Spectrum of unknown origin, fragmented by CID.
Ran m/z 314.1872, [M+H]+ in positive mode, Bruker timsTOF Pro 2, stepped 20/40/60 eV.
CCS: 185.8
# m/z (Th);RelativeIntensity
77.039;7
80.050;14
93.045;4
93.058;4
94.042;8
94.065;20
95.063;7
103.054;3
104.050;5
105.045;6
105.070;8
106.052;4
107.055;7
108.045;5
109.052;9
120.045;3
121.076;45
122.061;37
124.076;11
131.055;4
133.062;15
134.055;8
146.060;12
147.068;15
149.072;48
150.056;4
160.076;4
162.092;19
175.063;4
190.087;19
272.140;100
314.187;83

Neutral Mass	313.1790
Precursor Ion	C18H24N3O2+
Fragments	272.140 C15H18N3O2+; 190.087 C11H12NO2+; 162.092 C10H12NO+; 149.072 C8H9N2O+; 147.068 C9H9NO+; 122.061 C7H8NO+; 121.076 C7H9N2+; 94.065 C6H8N+
Formula	C18H23N3O2
Smiles	CC(C)Oc1ccc(N(C)C(=O)C2CC2c2cnn(C)c2)cc1
Name	(1R,2R)-N-methyl-2-(1-methyl-1H-pyrazol-4-yl)-N-[4-(propan-2-yloxy)phenyl]cyclopropane-1-carboxamide
